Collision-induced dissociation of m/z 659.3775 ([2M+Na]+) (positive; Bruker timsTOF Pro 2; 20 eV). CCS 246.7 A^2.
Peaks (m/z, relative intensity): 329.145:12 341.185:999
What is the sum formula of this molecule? C18H26N2O3
Total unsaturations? 7
